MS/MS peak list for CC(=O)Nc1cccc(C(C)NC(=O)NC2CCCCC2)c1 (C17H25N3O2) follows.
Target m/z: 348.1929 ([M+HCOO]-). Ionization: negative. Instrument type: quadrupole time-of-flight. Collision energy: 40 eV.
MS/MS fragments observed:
134.0602 9 C8H8NO-
135.0930 32 C8H11N2-
160.0764 58 C10H10NO-
161.0710 8 C9H9N2O-
177.1038 100 C10H13N2O-
203.0830 29 C11H11N2O2-
260.1777 14 C15H22N3O-
302.1895 19 C17H24N3O2-
